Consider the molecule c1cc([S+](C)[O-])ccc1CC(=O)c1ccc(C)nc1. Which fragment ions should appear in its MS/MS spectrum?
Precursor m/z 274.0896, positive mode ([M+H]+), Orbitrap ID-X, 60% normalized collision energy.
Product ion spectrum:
(61.0103,3); (65.0382,2); (92.0490,25) (C6H6N+); (93.0569,65) (C6H7N+);
(110.0596,7); (120.0439,100) (C7H6NO+); (122.0181,18) (C7H6S+); (125.0467,7);
(137.0416,2) (C8H9S+); (139.0209,24) (C7H7OS+); (211.0991,22) (C14H13NO+); (259.0662,4) (C14H13NO2S+)
